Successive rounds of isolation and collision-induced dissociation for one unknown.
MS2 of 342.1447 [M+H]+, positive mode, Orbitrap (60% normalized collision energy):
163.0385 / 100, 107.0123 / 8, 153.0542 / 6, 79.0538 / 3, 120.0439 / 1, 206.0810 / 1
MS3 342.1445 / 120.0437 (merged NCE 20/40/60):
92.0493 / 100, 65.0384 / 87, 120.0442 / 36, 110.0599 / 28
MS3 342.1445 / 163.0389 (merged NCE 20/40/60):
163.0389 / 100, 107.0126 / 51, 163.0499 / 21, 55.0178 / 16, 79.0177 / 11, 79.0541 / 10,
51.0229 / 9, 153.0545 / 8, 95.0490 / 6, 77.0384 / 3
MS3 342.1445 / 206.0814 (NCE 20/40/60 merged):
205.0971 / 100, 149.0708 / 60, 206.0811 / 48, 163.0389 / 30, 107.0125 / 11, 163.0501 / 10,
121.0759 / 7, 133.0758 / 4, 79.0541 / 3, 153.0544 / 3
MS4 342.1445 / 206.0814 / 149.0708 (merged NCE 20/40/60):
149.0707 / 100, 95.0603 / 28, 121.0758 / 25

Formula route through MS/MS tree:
C18H20N3O4+, minus C11H14N2O3 gives C7H6NO+
C18H20N3O4+, minus C9H13N3O gives C9H7O3+
C18H20N3O4+, minus C7H8N2O gives C11H12NO3+
{"formula": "C18H19N3O4", "smiles": "Cc1ccc(C(=O)NCCNC(=O)c2ccc3c(c2)OCCO3)cn1"}
